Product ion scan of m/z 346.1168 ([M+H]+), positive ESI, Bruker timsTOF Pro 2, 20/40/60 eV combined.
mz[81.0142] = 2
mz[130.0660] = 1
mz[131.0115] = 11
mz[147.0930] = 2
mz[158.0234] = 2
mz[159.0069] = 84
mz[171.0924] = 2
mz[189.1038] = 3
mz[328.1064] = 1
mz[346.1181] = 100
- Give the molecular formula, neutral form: C18H14F3N3O
- Total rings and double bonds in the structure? 12
- Which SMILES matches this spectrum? Cc1ccc(-n2nc(C)cc2NC(=O)c2c(F)cc(F)cc2F)cc1
- State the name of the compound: 2,4,6-trifluoro-N-[3-methyl-1-(4-methylphenyl)-1H-pyrazol-5-yl]benzamide
